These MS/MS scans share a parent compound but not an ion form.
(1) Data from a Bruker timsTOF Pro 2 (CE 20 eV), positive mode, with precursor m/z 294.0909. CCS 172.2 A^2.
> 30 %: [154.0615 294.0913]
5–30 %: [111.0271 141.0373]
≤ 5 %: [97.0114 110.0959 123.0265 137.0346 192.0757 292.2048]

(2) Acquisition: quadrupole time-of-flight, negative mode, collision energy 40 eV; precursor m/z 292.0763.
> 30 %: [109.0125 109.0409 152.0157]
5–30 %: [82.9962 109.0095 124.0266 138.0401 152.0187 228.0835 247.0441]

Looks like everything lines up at 293.0836 from 294.0909 as [M+H]+; 293.0836 from 292.0763 as [M-H]- neutral.
Neutral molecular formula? C13H15N3O3S. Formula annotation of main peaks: from the [M+H]+ precursor, 154.0615 C6H8N3O2+, 141.0373 C7H9OS+, 123.0265 C7H7S+, 111.0271 C6H7S+, 97.0114 C5H5S+. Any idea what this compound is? N-[3-hydroxy-1-(thiophen-2-yl)propyl]-1-methyl-6-oxo-1,6-dihydropyridazine-3-carboxamide. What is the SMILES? Cn1nc(C(=O)NC(CCO)c2cccs2)ccc1=O.
